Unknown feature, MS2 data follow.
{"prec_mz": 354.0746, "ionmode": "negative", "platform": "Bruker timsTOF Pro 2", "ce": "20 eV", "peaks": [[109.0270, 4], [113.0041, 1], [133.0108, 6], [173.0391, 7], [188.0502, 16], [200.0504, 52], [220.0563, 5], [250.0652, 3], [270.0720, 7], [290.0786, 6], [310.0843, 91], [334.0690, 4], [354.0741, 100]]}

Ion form [M-H]-; neutral M computed as 354.0746 + 1.0073 = 355.0819.
Considering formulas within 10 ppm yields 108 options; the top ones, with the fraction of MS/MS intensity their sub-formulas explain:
C11H14F4N5O2P -0.7 ppm, 100%
C12H16F3N3O4S +1.4 ppm, 100%
C11H15F2N3O8 -2.4 ppm, 100%
C15H10FN7O3 -2.9 ppm, 100%
C9H15ClFN7O5 +3.2 ppm, 100%
Fragment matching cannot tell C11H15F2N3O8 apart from C12H16F3N3O4S; the correct formula is C12H16F3N3O4S (+1.4 ppm, RDBE 5).
The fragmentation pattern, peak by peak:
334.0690 C12H14F2N3O4S-, loss of hydrogen fluoride (FH)
310.0843 C11H15F3N3O2S-, loss of carbon dioxide (CO2)
270.0720 C11H13FN3O2S-, loss of CH2F2O2
200.0504 C7H10N3O2S-, loss of C5H5F3O2
188.0502 C6H10N3O2S-, loss of C6H5F3O2
173.0391 C6H9N2O2S-, loss of C6H6F3NO2
133.0108 C5H3F2O2-, loss of C7H12FN3O2S
We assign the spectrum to (3S,4S)-4-(trifluoromethyl)-1-[(1,3,5-trimethyl-1H-pyrazol-4-yl)sulfonyl]pyrrolidine-3-carboxylic acid, formula C12H16F3N3O4S, SMILES Cc1nn(C)c(C)c1S(=O)(=O)N1CC(C(=O)O)C(C(F)(F)F)C1.
